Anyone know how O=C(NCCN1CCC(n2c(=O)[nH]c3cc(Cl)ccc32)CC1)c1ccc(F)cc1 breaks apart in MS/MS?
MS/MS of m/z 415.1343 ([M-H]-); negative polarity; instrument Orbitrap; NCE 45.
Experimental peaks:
	(165.9939,9)
	(167.0017,100)
	(250.0747,24)
	(415.1328,16)
